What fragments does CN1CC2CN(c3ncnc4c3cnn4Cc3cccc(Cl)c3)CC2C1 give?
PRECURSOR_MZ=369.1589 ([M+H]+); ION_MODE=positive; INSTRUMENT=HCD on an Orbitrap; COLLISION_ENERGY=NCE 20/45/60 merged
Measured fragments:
{"msms": [[44.049, 18], [58.065, 45], [82.065, 8], [96.081, 11], [108.081, 11], [110.096, 11], [125.015, 86], [125.107, 9], [245.059, 57], [272.070, 16], [286.086, 7], [369.159, 100]]}
